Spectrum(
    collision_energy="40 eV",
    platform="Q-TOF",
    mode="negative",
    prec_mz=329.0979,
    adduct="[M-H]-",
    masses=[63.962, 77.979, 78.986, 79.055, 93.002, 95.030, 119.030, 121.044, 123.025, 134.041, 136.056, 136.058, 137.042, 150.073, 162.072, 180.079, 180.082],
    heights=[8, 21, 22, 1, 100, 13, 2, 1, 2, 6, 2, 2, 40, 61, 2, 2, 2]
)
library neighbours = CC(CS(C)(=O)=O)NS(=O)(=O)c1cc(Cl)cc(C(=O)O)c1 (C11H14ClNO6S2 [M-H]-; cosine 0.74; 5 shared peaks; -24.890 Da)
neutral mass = 330.1050
formula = C14H19FN2O4S
smiles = CS(=O)(=O)CCNC(=O)N1CCOC(c2cccc(F)c2)C1
